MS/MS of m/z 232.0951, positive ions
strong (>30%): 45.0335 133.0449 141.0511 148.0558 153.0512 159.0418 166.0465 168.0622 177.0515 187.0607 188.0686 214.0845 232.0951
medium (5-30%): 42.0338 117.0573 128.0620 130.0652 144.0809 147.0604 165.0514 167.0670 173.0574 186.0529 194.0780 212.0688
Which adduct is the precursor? [M+H]+. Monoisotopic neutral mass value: 231.0871. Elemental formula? C11H12F3NO. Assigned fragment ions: 214.0845 C11H11F3N+, 168.0622 C9H8F2N+, 166.0465 C9H6F2N+, 159.0418 C8H6F3+, 133.0449 C9H6F+. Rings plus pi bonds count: 5. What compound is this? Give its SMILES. FC(F)(F)c1cccc(C2CNCCO2)c1. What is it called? Flumexadol. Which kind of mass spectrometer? Orbitrap ID-X. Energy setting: NCE 45.
